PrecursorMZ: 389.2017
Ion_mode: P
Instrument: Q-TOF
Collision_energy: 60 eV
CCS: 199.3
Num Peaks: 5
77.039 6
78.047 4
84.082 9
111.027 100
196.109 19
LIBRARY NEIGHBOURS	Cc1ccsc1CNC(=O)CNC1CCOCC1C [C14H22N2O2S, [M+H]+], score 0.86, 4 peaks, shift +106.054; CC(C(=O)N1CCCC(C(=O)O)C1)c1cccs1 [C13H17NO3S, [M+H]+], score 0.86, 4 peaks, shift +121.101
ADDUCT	[M+H]+
NEUTRAL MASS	388.1933
FORMULA	C20H28N4O2S
FRAGMENTS	196.109 C9H14N3O2+, 111.027 C6H7S+, 84.082 C5H10N+, 78.047 C6H6+, 77.039 C6H5+
RDBE	9
GROUPS	alcohol, tertiary amine, piperidine, thiophene
SMILES	Cc1ccc(CN2CCCC(n3ncc(N4CCC(O)CC4)cc3=O)C2)s1
